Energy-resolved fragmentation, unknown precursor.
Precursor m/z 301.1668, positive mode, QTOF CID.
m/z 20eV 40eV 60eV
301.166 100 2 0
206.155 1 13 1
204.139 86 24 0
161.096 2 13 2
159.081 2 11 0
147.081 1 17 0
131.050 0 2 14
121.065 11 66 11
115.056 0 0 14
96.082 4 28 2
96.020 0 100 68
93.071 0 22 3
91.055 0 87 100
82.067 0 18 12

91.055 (C7H7+) becomes the base peak at high energy, while 301.166 (C16H21N4O2+) holds that role at low energy.
Adduct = [M+H]+
Formula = C16H20N4O2
Smiles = COc1ccccc1CC1CCN(C(=O)c2c[nH]nn2)CC1
